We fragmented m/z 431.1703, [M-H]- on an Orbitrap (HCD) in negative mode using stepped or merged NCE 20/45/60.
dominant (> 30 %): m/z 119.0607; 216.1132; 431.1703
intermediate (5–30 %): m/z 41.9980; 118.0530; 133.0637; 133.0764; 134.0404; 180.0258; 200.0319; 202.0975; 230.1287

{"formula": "C22H23F3N4O2", "smiles": "C1CCC1c1nnc(-c2cc(C)n(CC(=O)NCc3ccccc3C(F)(F)F)c2C)o1"}
